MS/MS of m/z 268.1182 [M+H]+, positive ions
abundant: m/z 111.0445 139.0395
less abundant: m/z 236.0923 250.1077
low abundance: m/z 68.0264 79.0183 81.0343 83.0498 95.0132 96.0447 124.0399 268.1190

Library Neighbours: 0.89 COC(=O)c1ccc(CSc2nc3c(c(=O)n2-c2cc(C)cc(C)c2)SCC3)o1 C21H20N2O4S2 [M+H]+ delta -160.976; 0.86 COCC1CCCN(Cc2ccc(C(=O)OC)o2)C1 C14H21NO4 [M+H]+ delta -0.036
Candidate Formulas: C13H17NO5 (+0.9 ppm), C14H13N5O (-4.1 ppm), C6H15ClFN9 (-5.1 ppm); 12 CHNOPSFCl formulas within 10 ppm
Formula: C13H17NO5
Fragments: 250.1077 C13H16NO4+; 236.0923 C12H14NO4+; 139.0395 C7H7O3+; 124.0399 C6H6NO2+; 111.0445 C6H7O2+
Neutral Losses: H2O (water) to 250.1077, CH4O (methanol) to 236.0923
Smiles: COCc1ccc(C(=O)NC2CCC(C(=O)O)C2)o1
Instrument: Bruker timsTOF Pro 2
Collision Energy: stepped 20/40/60 eV
